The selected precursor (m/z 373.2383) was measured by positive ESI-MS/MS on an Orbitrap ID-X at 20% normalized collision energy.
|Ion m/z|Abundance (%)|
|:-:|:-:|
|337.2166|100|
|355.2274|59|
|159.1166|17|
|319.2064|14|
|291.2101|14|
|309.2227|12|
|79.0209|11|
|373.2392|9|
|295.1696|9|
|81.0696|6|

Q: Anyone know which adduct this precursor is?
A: [M+H]+
Q: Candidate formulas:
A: C18H35F3O2S (+0.1 ppm), C16H29F5N4 (-0.6 ppm), C14H34FN4O4P (+2.3 ppm), C23H32O4 (+2.6 ppm); 19 CHNOPSFCl formulas within 5 ppm
Q: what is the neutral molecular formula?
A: C23H32O4
Q: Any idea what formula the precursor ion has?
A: C23H33O4+
Q: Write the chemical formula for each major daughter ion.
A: 355.2274 C23H31O3+, 337.2166 C23H29O2+, 319.2064 C23H27O+, 291.2101 C22H27+, 159.1166 C12H15+
Q: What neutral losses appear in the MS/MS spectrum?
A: H2O (water) to 355.2274, H4O2 (two waters) to 337.2166
Q: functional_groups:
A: lactone, alcohol, steroid-type tetracycle
Q: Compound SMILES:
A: CC12CCC(O)CC1=CCC1C2CCC2(C)C(C3=CC(=O)OC3)CCC12O
Q: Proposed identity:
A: Xysmalogenin
